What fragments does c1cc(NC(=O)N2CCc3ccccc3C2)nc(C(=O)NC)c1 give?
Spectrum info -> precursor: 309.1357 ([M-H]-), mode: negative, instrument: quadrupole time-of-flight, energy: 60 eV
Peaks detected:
91.0302 <100.0> C5H3N2-
93.0459 <30.0> C5H5N2-
116.0511 <4.2> C8H6N-
119.0249 <16.0> C6H3N2O-
130.0668 <2.3> C9H8N-
